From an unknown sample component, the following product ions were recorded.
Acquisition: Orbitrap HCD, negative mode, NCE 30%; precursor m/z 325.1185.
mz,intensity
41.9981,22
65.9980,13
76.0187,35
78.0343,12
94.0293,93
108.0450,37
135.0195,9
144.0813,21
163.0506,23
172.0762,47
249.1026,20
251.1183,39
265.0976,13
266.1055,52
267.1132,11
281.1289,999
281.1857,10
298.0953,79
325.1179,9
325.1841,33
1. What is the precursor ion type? [M-H]-
2. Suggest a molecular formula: C18H18N2O4
3. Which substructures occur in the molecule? carboxylic acid, amide, methoxy, benzene ring, pyridine
4. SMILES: COc1cc(C(=O)O)nc(C(=O)NCC2(c3ccccc3)CC2)c1
